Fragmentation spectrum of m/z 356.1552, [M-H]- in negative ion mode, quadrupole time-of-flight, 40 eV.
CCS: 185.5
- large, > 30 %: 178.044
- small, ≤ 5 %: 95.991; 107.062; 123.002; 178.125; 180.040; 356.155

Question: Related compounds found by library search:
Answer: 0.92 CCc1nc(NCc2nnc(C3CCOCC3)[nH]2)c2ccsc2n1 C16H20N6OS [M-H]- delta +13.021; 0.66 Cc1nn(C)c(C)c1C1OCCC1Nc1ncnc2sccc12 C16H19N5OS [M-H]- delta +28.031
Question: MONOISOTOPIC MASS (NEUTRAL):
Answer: 357.1623
Question: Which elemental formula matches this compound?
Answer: C18H23N5OS
Question: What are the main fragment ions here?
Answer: 178.044 C8H8N3S-, 107.062 C6H7N2-
Question: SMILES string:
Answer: CCn1nccc1C1OCCC1CNc1nc(CC)nc2sccc12
